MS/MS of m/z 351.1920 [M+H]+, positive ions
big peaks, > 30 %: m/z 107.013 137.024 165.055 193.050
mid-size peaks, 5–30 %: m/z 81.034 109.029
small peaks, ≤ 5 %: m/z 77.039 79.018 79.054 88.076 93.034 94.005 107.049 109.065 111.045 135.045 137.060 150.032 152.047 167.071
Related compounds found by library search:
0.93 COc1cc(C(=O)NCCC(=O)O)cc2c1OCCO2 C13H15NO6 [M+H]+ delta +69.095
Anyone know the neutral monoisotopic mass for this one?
350.1842
Possible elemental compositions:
C24H24F2 (+0.3 ppm), C18H26N2O5 (+1.6 ppm), C21H31ClS (+3.5 ppm), C13H27ClF4N4 (-3.8 ppm), C17H29F2O3P (+7.1 ppm); 44 CHNOPSFCl formulas within 10 ppm
Suggest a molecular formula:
C18H26N2O5
Identify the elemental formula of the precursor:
C18H27N2O5+
Which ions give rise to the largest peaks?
193.050 C10H9O4+; 165.055 C9H9O3+; 137.024 C7H5O3+
Proposed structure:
COc1cc(C(=O)NCC(C)(C)N2CCOCC2)cc2c1OCCO2
Which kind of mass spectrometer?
Bruker timsTOF Pro 2
Energy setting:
60 eV
CCS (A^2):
187.7
